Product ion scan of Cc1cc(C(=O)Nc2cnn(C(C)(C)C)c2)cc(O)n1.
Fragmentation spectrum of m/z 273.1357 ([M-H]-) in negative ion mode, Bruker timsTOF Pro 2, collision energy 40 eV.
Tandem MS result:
(80.0516,14) <C5H6N->
(107.0377,15)
(108.0204,100) <C4H2N3O->
(108.0459,35) <C6H6NO->
(136.0389,3) <C7H6NO2->
(161.0351,2)
(162.0438,9)
(163.0515,4)
(189.0532,8)
(215.0571,5) <C10H7N4O2->
(216.0660,39) <C10H8N4O2->
(273.1364,2) <C14H17N4O2->
